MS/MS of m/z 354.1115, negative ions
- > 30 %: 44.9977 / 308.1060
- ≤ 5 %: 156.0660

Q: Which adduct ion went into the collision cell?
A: [M+HCOO]-
Q: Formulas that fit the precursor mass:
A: C9H19F4N3O2S (-0.4 ppm), C16H20ClNO3 (+0.4 ppm), C14H19N3O3S (-4.6 ppm); 20 CHNOPSFCl formulas within 5 ppm
Q: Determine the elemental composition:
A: C16H20ClNO3
Q: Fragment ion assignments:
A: 308.1060 C16H19ClNO3-
Q: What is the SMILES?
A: O=C(NCC1(O)CCOCC1)C1(c2ccc(Cl)cc2)CC1
Q: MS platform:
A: Orbitrap ID-X
Q: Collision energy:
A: 20% (normalized)
